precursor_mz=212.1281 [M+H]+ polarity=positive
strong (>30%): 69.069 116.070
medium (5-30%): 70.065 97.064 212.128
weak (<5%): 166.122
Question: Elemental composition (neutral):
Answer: C11H17NO3
Question: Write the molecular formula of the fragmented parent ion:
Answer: C11H18NO3+
Question: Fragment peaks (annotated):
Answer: 166.122 C10H16NO+, 116.070 C5H10NO2+, 97.064 C6H9O+, 70.065 C4H8N+, 69.069 C5H9+
Question: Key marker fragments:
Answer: 70.065 = pyrrolinium (proline/pyrrolidine immonium)
Question: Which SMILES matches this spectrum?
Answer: C1(C(=O)O)CCCN1C(=O)C1CCCC1
Question: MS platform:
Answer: Orbitrap ID-X
Question: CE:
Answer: NCE 20%
